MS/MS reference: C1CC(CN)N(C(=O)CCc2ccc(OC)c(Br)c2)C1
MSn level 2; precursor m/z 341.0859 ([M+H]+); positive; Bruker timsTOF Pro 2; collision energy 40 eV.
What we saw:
mz_values = [198.9759,84.0812,324.0602,101.1077]
intensity_values = [1000,504,162,45]
ann = ["C8H8BrO+","C5H10N+","C15H19BrNO2+","C5H13N2+"]
